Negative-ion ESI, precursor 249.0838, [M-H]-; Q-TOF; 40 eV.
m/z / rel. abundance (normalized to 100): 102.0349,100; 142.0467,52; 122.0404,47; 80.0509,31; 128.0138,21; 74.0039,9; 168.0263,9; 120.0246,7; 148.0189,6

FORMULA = C13H12F2N2O
GROUPS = amide; nitrile; benzene ring
SMILES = c1cc(NC(=O)C2(C#N)CC2C)cc(C(F)F)c1
